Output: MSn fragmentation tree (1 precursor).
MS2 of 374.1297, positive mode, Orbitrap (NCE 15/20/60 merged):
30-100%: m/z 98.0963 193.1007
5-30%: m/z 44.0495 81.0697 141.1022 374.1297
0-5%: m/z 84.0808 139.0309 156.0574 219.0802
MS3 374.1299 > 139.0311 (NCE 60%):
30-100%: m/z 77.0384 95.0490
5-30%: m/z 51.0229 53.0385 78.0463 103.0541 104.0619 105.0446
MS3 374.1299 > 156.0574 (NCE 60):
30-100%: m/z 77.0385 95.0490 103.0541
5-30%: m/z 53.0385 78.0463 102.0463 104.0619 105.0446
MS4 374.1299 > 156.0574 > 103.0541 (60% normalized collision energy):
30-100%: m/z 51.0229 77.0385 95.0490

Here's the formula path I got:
C16H25ClN3O3S+ -(C8H17N3O3S)-> C8H8Cl+
C16H25ClN3O3S+ -(C8H14N2O3S)-> C8H11ClN+ -(ClH4N)-> C8H7+
Adduct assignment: [M+H]+. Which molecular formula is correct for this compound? C16H24ClN3O3S. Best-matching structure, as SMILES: CS(=O)(=O)NCC1CCCCN1C(=O)NCCc1ccc(Cl)cc1.
